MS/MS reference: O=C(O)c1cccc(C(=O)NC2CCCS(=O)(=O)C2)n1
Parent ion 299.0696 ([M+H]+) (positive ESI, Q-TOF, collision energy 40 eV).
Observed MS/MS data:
high, > 30 %:
122.0243 [C6H4NO2+], 94.0295 [C5H4NO+]
mid, 5–30 %:
203.0821 [C11H11N2O2+], 185.0716 [C11H9N2O+], 176.0599, 153.9968, 150.0188 [C7H4NO3+], 149.0353 [C7H5N2O2+], 139.0506 [C6H7N2O2+], 133.0329 [C5H9O2S+], 131.0257, 121.0402 [C6H5N2O+], 97.0112, 83.0494 [C5H7O+], 82.0655 [C5H8N+]
low, ≤ 5 %:
253.0674 [C11H13N2O3S+], 147.0564 [C8H7N2O+], 145.0412 [C8H5N2O+], 87.0264 [C4H7S+], 70.0642 [C4H8N+]
